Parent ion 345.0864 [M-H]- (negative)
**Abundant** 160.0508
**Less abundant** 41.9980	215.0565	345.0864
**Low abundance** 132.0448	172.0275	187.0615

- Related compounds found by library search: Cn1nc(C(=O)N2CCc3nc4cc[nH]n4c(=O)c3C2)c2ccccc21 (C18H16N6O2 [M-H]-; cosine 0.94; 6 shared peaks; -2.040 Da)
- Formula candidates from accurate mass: C15H15ClN6O2 (-2.4 ppm), C10H12F2N8O4 (-3.7 ppm), C11H24FN2O3PS2 (-3.8 ppm), C16H24ClO2PS (+3.9 ppm), C12H23FO6S2 (+4.8 ppm); 53 CHNOPSFCl formulas within 5 ppm
- Proposed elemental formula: C15H15ClN6O2
- Which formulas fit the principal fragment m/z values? 215.0565 C10H7N4O2-, 172.0275 C6H7ClN3O-, 41.9980 CNO-
- Connectivity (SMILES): CCn1cc(Cl)c(C(=O)N2CCc3nc4cc[nH]n4c(=O)c3C2)n1
- Instrument: Orbitrap ID-X
- Which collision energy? 45% (normalized)
